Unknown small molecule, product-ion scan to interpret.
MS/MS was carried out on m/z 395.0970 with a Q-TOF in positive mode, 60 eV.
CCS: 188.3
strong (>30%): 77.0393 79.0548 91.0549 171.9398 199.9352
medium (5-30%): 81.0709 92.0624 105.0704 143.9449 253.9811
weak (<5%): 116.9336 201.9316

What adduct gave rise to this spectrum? [M+H]+. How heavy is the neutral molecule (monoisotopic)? 394.0892. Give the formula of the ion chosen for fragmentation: C18H24BrN2O3+. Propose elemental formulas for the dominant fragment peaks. 199.9352 C6H3BrNO2+; 91.0549 C7H7+; 79.0548 C6H7+. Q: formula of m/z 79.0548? C6H7+. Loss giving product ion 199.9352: C12H21NO. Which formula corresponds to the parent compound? C18H23BrN2O3. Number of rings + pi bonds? 8. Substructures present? amide, pyridine, aryl bromide. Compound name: 5-bromo-2-(cyclopropylmethoxy)-N-(2-cyclopropyloxan-4-yl)pyridine-3-carboxamide. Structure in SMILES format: O=C(NC1CCOC(C2CC2)C1)c1cc(Br)cnc1OCC1CC1.
